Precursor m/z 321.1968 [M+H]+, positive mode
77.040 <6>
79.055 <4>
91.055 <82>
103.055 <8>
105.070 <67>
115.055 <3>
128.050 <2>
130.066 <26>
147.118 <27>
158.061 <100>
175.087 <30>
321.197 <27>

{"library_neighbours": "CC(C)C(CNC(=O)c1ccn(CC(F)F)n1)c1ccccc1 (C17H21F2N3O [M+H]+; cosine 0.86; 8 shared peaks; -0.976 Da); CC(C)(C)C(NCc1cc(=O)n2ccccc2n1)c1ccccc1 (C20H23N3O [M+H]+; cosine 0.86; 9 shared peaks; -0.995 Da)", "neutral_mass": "320.1889", "candidate_formulas": "C21H24N2O (+2.1 ppm), C16H24F4N2 (+6.1 ppm), C18H28N2OS (-8.5 ppm); 19 CHNOPSFCl formulas within 10 ppm", "formula": "C21H24N2O", "fragments": "175.087 C10H11N2O+; 158.061 C10H8NO+; 147.118 C11H15+; 130.066 C9H8N+; 105.070 C8H9+; 103.055 C8H7+; 91.055 C7H7+; 77.040 C6H5+", "diagnostic_ions": "91.055 = benzyl/tropylium; 77.040 = phenyl", "smiles": "CC(C)(C)C(NCc1cc2ccccc2[nH]c1=O)c1ccccc1", "instrument": "Bruker timsTOF Pro 2", "collision_energy": "20/40/60 eV combined", "ccs": "179.7"}
